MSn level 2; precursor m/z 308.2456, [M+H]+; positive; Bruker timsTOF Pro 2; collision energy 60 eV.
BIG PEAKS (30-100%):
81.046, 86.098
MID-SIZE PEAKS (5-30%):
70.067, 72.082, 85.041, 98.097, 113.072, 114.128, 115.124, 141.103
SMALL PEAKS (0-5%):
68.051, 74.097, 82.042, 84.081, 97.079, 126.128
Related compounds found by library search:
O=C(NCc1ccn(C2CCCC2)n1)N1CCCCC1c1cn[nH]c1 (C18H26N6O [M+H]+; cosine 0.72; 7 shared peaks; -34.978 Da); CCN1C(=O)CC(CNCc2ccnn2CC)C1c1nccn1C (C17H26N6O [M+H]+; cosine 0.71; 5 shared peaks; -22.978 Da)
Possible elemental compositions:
C14H34N3O2P (-1.8 ppm), C16H29N5O (+3.6 ppm), C13H33N5OS (-7.3 ppm); 6 CHNOPSFCl formulas within 10 ppm
Formula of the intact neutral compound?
C16H29N5O
Determine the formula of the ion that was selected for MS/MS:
C16H30N5O+
Which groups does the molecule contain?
tertiary amine; urea; pyrrolidine; pyrazole
What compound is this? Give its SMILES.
CCN(CC)C1CCN(C(=O)NCc2ccn(C(C)C)n2)C1
